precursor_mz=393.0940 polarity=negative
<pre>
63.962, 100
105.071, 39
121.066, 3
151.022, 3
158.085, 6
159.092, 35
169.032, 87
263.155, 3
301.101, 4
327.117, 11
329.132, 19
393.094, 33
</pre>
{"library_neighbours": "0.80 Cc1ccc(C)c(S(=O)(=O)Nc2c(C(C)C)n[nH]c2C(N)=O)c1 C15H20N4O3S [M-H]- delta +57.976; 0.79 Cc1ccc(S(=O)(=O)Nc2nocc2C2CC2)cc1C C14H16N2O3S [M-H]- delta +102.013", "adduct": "[M-H]-", "formula": "C18H22N2O4S2", "fragments": "169.032 C8H9O2S-, 105.071 C8H9-, 63.962 O2S-", "smiles": "Cc1ccc(C)c(S(=O)(=O)Nc2ccc(N3CCCCS3(=O)=O)cc2)c1", "instrument": "Orbitrap ID-X, MSn scans merged into one pseudo-MS2", "collision_energy": "stepped or merged NCE 20/30/40/60"}
